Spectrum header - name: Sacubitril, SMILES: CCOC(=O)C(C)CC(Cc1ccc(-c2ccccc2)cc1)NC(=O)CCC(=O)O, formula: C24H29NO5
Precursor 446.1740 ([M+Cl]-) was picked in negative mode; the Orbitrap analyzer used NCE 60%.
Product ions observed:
# m/z|интенсивность|отнесение
41.9981|0.04|CNO-
55.0184|0.07|C3H3O-
70.0292|0.03|C3H4NO-
72.0449|0.06|C3H6NO-
96.0450|0.02|C5H6NO-
98.0242|0.41|C4H4NO2-
99.0083|0.40|C4H3O3-
167.0861|1.00|C13H11-
